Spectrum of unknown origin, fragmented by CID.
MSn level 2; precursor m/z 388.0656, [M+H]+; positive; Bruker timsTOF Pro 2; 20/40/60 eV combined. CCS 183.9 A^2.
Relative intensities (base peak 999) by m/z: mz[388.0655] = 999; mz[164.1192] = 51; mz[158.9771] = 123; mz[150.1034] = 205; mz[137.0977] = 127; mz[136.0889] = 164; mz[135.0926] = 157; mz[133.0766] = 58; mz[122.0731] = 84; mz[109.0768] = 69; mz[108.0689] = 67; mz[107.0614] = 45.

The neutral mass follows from [M+H]+ as 388.0656 - 1.0073 = 387.0583 Da.
Elemental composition C16H19Cl2N3O2S (+2.1 ppm, RDBE 8), picked from 174 formulas within 10 ppm.
Consistent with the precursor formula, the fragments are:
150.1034 C8H12N3+, loss of C8H8Cl2O2S
135.0926 C8H11N2+, loss of C8H9Cl2NO2S
133.0766 C8H9N2+, loss of C8H11Cl2NO2S
109.0768 C6H9N2+, loss of C10H11Cl2NO2S
108.0689 C6H8N2+, loss of C10H12Cl2NO2S
Possible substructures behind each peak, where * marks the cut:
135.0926 *C1CCCc2c1cnn2C
133.0766 *C1CCCc2c1cnn2C
109.0768 *CCc1c(*)cnn1C
108.0689 *CCc1c(*)cnn1C
Annotated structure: 1-(2,4-dichlorophenyl)-N-methyl-N-(1-methyl-4,5,6,7-tetrahydro-1H-indazol-4-yl)methanesulfonamide (C16H19Cl2N3O2S), CN(C1CCCc2c1cnn2C)S(=O)(=O)Cc1ccc(Cl)cc1Cl
